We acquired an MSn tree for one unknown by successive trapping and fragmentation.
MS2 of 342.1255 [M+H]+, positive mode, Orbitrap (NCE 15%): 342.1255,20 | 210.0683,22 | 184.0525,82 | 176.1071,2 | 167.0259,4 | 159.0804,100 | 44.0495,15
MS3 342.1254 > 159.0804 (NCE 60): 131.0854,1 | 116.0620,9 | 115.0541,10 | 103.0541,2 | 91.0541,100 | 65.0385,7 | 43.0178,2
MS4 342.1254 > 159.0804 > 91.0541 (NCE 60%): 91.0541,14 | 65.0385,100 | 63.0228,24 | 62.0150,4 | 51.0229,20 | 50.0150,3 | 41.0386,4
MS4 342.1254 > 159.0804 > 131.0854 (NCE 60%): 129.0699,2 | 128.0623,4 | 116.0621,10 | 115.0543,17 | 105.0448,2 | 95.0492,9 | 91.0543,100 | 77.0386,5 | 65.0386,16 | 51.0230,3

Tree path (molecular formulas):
C20H21ClNO2+ -(C9H10ClNO)-> C11H11O+ -(C4H4O)-> C7H7+
C20H21ClNO2+ -(C9H10ClNO)-> C11H11O+ -(CO)-> C10H11+
1. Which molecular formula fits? C20H20ClNO2
2. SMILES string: CC(Cc1cc2ccccc2o1)NC(=O)CCc1cccc(Cl)c1
3. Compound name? N-[1-(1-benzofuran-2-yl)propan-2-yl]-3-(3-chlorophenyl)propanamide
